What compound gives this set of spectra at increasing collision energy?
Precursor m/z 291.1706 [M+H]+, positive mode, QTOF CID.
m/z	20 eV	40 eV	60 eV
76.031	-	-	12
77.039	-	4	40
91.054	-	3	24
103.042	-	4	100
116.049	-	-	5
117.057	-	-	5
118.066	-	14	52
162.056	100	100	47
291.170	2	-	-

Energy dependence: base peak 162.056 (C9H8NO2+) at low CE -> 103.042 (C7H5N+) at high CE.
Q: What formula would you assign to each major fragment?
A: 162.056 C9H8NO2+; 118.066 C8H8N+; 103.042 C7H5N+; 91.054 C7H7+; 77.039 C6H5+
Q: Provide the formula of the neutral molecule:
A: C16H22N2O3
Q: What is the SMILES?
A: Cn1c(=O)oc2cc(CNCC3CCC(C)(C)O3)ccc21
